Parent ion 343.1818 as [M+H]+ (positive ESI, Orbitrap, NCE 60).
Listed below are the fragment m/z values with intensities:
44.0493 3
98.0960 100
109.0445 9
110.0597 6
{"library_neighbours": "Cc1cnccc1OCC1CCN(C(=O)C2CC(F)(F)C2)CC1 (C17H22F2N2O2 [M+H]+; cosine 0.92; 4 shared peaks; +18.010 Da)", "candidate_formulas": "C20H23FN2O2 (+0.5 ppm), C21H27O2P (-1.0 ppm), C15H26F4N2S (-2.2 ppm), C10H24F2N8OS (-4.9 ppm); 24 CHNOPSFCl formulas within 5 ppm", "formula": "C20H23FN2O2", "precursor_ion": "C20H24FN2O2+", "diagnostic_ions": "109.0445 = fluorobenzyl", "rdbe": "10", "smiles": "Cc1cccnc1OCC1CCN(C(=O)Cc2ccc(F)cc2)CC1"}
